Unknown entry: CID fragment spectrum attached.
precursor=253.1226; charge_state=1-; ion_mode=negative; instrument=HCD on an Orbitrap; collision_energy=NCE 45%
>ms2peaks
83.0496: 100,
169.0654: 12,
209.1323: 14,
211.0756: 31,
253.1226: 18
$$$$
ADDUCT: [M-H]-
PRECURSOR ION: C17H17O2-
FRAGMENTS: 211.0756 C14H11O2-; 209.1323 C16H17-; 83.0496 C5H7O-
FORMULA: C17H18O2
RDBE: 9
GROUPS: phenol, benzene ring
SMILES: CC(C)c1c(O)cc(C=Cc2ccccc2)cc1O
NAME: Benvitimod
